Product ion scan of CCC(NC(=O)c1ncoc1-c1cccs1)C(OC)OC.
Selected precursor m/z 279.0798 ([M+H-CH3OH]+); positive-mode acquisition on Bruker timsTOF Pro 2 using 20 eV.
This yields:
279.081 : 13 C13H15N2O3S+
247.054 : 45 C12H11N2O2S+
219.059 : 3 C11H11N2OS+
195.023 : 7 C8H7N2O2S+
177.996 : 100 C8H4NO2S+
164.017 : 4
150.001 : 4 C7H4NOS+
122.007 : 3 C6H4NS+
